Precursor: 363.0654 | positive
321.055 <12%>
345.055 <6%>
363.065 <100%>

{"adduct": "[M+H]+", "neutral_mass": "362.0589", "candidate_formulas": "C17H16ClN2O3P (-1.6 ppm), C18H16Cl2N2O2 (-2.1 ppm), C15H19ClO6S (-2.7 ppm), C11H15ClN6O4S (+4.8 ppm); 76 CHNOPSFCl formulas within 5 ppm", "formula": "C18H16Cl2N2O2", "precursor_ion": "C18H17Cl2N2O2+", "neutral_losses": "H2O (water) to 345.055; C2H2O (ketene) to 321.055", "groups": "amide, benzene ring, aryl chloride", "smiles": "CC(=O)N1CCCc2ccc(NC(=O)c3ccc(Cl)cc3Cl)cc21", "instrument": "Orbitrap ID-X", "collision_energy": "NCE 20%"}
